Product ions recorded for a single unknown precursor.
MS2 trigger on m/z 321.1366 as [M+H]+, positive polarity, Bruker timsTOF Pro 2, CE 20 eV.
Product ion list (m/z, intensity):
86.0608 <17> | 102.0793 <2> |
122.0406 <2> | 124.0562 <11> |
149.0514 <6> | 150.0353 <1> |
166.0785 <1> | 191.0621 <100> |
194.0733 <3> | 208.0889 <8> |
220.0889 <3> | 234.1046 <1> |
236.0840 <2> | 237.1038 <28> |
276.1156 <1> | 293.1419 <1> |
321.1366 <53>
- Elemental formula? C15H17FN4O3
- Translate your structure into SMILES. Cc1nc(C(NC(=O)C2CNCCO2)c2ccccc2F)no1
